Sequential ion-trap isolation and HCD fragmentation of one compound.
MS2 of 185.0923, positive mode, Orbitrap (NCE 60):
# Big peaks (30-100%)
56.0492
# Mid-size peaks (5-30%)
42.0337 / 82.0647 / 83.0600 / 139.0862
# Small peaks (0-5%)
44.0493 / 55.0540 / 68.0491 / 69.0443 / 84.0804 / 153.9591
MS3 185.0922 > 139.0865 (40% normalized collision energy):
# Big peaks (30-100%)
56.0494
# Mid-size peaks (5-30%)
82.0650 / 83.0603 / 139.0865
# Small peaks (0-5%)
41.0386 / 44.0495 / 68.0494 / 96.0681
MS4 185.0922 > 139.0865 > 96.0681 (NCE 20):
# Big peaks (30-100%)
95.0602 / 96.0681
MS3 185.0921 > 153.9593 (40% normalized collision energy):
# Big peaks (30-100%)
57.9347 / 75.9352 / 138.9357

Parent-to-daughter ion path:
C8H13N2O3+ -(CH2O2)-> C7H11N2O+ -(C2H3O)-> C5H8N2+
1. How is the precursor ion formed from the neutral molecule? [M+H]+
2. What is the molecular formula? C8H12N2O3
3. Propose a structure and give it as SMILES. O=C(O)CN1CCN(C2CC2)C1=O
4. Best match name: 2-(3-cyclopropyl-2-oxoimidazolidin-1-yl)acetic acid
